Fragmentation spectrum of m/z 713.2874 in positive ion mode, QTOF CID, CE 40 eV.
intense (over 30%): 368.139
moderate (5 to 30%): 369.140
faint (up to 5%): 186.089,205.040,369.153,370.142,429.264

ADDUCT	[2M+Na]+
NEUTRAL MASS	345.1489
FORMULA	C18H20FN3O3
PRECURSOR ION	C36H40F2N6NaO6+
FRAGMENTS	368.139 C18H20FN3NaO3+
RDBE	10
SMILES	c1cnc(CNC(=O)N2CCC(Oc3ccccc3)C2)c(F)c1OC
NAME	(3S)-N-[(3-fluoro-4-methoxypyridin-2-yl)methyl]-3-phenoxypyrrolidine-1-carboxamide
